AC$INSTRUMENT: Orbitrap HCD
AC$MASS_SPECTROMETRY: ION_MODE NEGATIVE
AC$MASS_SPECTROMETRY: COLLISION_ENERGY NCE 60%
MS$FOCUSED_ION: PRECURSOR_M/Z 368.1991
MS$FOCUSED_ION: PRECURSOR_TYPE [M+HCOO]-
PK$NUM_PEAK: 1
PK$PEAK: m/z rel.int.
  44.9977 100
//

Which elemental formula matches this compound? C17H26FN3O2. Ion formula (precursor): C18H27FN3O4-. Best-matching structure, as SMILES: CN(CCNC(=O)NCC(O)c1cccc(F)c1)C1CCCC1.
